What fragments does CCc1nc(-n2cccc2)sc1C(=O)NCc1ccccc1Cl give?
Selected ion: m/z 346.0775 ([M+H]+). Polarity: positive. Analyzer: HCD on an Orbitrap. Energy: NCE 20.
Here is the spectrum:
#M/Z, intensity
125.0152, 0.101
179.0638, 0.050
205.0431, 0.133
346.0775, 1.000
